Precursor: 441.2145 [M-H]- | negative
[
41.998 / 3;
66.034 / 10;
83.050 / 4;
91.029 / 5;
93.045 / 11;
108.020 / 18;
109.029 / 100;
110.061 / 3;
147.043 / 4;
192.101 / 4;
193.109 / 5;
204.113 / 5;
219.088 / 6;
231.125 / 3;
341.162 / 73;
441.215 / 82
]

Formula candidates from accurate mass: C23H30N4O5 (+0.4 ppm), C11H30F4N10O2S (+1.7 ppm), C18H30F4N4O4 (+3.3 ppm), C18H31ClF4N6 (-3.9 ppm); 62 CHNOPSFCl formulas within 5 ppm
Proposed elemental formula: C23H30N4O5
Annotate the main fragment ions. 341.162 C18H21N4O3-, 219.088 C10H11N4O2-, 204.113 C11H14N3O-, 109.029 C6H5O2-, 108.020 C4H2N3O-, 93.045 C5H5N2-, 91.029 C5H3N2-, 66.034 C4H4N-
List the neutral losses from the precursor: C5H8O2 (a Boc group, as isobutene + CO2) to 341.162
Motif-indicating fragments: 41.998 = cyanate
Please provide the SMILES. CC(C)(C)OC(=O)N1CCCC(C(=O)Nc2cnn(CC3COc4ccccc4O3)c2)C1
Instrument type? Orbitrap ID-X
Energy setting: merged NCE 20/45/60
